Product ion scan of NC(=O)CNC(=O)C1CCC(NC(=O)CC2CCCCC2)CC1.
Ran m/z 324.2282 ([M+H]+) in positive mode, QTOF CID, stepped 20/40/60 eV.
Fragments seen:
big peaks:
126.092 [C7H12NO+], 250.181 [C15H24NO2+]
mid-size peaks:
182.130 [C9H16N3O+], 200.140 [C9H18N3O2+], 307.202 [C17H27N2O3+], 324.228 [C17H30N3O3+]
small peaks:
81.070 [C6H9+], 83.086 [C6H11+], 97.102 [C7H13+], 166.087 [C9H12NO2+], 183.114 [C9H15N2O2+]
